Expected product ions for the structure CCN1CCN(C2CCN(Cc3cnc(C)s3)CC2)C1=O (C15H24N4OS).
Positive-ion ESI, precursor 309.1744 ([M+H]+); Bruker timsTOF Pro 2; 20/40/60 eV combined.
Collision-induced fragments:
strong (>30%): 112.022 [C5H6NS+] 309.175 [C15H25N4OS+]
medium (5-30%): 198.161 [C10H20N3O+] 70.995 195.096 [C10H15N2S+] 84.081 [C5H10N+] 82.065 [C5H8N+]
weak (<5%): 115.087 [C5H11N2O+] 167.119 [C9H15N2O+] 181.134 [C10H17N2O+]
Ion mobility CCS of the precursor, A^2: 171.2
